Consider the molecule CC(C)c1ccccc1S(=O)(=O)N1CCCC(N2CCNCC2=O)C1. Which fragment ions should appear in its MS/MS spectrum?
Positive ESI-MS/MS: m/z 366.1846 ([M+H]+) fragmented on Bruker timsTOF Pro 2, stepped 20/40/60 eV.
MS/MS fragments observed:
strong (>30%): 366.186
medium (5-30%): 82.066 83.074 91.055 135.027 137.043 148.034 154.134 165.037 183.048 212.074 266.122 338.190
weak (<5%): 68.050 111.092 147.027 181.033
CCS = 184.3
